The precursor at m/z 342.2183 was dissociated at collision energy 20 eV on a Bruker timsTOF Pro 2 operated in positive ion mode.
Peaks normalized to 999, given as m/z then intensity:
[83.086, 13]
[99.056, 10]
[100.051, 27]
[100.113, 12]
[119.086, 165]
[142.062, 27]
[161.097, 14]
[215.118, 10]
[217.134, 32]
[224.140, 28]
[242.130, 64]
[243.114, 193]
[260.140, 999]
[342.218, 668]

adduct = [M+H]+
neutral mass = 341.2103
formula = C20H27N3O2
smiles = Cc1ccccc1C(C)Cc1nc(CC(=O)NC2CCCCC2)no1
